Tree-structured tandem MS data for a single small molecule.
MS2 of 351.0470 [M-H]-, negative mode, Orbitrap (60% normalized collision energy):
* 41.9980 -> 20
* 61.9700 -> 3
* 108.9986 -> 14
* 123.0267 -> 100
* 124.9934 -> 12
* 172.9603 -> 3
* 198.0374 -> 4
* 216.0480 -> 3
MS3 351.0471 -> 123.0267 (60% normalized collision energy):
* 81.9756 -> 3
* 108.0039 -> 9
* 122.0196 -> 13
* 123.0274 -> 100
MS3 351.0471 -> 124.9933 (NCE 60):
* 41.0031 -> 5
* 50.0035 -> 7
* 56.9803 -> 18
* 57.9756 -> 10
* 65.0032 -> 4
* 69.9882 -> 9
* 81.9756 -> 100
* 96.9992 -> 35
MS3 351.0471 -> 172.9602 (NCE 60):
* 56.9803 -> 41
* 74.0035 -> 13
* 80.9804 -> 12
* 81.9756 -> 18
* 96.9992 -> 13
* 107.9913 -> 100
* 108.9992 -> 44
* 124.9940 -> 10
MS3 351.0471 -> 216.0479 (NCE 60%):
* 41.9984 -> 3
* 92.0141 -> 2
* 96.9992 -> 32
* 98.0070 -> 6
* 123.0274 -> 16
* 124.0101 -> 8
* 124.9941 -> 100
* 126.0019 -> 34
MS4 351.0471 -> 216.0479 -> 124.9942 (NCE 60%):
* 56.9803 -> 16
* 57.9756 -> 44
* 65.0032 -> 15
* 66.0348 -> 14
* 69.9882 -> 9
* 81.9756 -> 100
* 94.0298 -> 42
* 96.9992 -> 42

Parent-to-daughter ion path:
C15H15N2O4S2- -(C8H8N2O4S)-> C7H7S-
C15H15N2O4S2- -(C10H12NO3S)-> C5H3NOS-
C15H15N2O4S2- -(C10H12NO2)-> C5H3NO2S2-
Question: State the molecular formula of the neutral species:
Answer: C15H16N2O4S2
Question: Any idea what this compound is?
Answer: ethyl {4-[(3-methylphenyl)sulfanyl]-3-pyridinyl}sulfonylcarbamate
Question: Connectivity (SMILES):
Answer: CCOC(=O)NS(=O)(=O)c1cnccc1Sc1cccc(C)c1
